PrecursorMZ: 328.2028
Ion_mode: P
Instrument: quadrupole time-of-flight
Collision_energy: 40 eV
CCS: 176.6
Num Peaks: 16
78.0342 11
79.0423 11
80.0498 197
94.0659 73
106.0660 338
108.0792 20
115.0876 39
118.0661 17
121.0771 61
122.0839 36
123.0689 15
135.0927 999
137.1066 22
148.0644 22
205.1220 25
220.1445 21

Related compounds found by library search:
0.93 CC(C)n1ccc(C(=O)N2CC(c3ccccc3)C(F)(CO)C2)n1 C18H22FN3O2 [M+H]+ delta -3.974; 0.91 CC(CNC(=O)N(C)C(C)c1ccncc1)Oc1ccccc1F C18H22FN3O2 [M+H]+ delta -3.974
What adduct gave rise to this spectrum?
[M+H]+
Formula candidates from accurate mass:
C19H25N3O2 (+2.6 ppm), C13H27F2N3O4 (-4.4 ppm), C14H26ClN7 (+5.2 ppm), C16H29N3O2S (-7.7 ppm); 28 CHNOPSFCl formulas within 10 ppm
Give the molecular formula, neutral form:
C19H25N3O2
Q: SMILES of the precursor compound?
c1cc(OC(C)CNC(=O)N(C)C(C)c2ccncc2)ccc1C
